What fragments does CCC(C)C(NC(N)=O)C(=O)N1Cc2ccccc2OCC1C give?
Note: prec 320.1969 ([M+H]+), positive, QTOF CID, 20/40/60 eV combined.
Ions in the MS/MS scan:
(69.071 2)
(86.097 28)
(129.103 26)
(147.081 3)
(157.097 3)
(164.108 100)
(197.129 4)
(277.192 12)
(303.171 5)
Ion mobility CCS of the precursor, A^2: 172.7
